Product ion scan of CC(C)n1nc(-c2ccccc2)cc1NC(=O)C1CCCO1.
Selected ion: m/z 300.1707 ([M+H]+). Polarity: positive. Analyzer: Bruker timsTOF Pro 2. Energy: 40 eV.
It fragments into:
71.0492: 31, 118.0662: 4, 143.0610: 4, 160.0876: 100, 170.0719: 6, 186.0664: 9, 210.1037: 3, 212.1187: 4, 240.1135: 5, 258.1243: 2
CCS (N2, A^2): 176.4
